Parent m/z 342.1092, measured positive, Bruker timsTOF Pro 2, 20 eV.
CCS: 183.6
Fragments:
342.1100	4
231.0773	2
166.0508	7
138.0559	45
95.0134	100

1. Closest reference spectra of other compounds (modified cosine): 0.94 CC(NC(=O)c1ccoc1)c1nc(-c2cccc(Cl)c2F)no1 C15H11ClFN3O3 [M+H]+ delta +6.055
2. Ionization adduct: [M+H]+
3. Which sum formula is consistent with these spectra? C17H15N3O5
4. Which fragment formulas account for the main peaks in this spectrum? 138.0559 C7H8NO2+; 95.0134 C5H3O2+
5. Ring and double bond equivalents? 12
6. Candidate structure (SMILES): COC(=O)c1ccc(-c2noc(C(C)NC(=O)c3ccoc3)n2)cc1
